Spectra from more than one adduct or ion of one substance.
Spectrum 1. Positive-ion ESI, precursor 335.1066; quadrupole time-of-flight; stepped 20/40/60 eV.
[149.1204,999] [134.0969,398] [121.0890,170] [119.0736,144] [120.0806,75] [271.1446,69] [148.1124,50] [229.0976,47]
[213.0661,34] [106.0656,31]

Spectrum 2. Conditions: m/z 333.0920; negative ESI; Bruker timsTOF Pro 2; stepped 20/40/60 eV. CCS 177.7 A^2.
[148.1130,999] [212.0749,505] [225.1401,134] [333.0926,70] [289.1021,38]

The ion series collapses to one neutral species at 334.0993 from 335.1066 as [M+H]+, 334.0993 from 333.0920 as [M-H]-.
Candidate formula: C16H18N2O4S
Annotate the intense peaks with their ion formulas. from the [M+H]+ precursor, 149.1204 C10H15N+, 148.1124 C10H14N+, 134.0969 C9H12N+, 106.0656 C7H8N+
Report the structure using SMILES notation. CC(C)c1cccc(N(C)S(=O)(=O)c2cc(C(=O)O)ccn2)c1
